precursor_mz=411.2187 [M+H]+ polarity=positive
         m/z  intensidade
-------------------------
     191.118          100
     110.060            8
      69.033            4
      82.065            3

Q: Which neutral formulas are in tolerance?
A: C19H32F2O7 (-0.5 ppm), C23H27FN4O2 (-0.9 ppm), C17H35ClN4O3S (-1.0 ppm), C12H30ClF3N8O2 (-4.4 ppm); 41 CHNOPSFCl formulas within 5 ppm
Q: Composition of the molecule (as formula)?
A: C23H27FN4O2
Q: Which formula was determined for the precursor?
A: C23H28FN4O2+
Q: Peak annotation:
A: 191.118 C11H15N2O+; 82.065 C5H8N+
Q: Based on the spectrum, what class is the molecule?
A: Organoheterocyclic compounds / Pyridopyrimidines
Q: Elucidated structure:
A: c1(CCN2CCC(c3noc4cc(F)ccc34)CC2)c(C)nc2n(c1=O)CCCC2
Q: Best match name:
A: risperidone
Q: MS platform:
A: Orbitrap ID-X
Q: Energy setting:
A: NCE 60%
